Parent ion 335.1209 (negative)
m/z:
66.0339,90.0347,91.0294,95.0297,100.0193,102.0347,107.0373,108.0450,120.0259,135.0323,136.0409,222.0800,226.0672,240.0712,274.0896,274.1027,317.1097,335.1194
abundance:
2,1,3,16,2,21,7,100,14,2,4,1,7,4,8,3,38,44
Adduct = [M-H]-
Neutral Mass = 336.1274
Candidate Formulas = C12H19ClF2N6O (+1.4 ppm), C20H17FN2O2 (+2.3 ppm), C10H23F3N4OS2 (+4.9 ppm), C15H26ClO4P (+7.3 ppm), C15H20N4O3S (+7.6 ppm); 66 CHNOPSFCl formulas within 10 ppm
Formula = C20H17FN2O2
Groups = amide, benzene ring, pyridine, aryl fluoride
Smiles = Cc1ccc(C(=O)NC(c2ccccc2)c2ccc(F)cc2)c(=O)[nH]1
Name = N-[(4-fluorophenyl)(phenyl)methyl]-6-methyl-2-oxo-1,2-dihydropyridine-3-carboxamide
Instrument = Bruker timsTOF Pro 2
Collision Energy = 40 eV
Ccs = 185.8
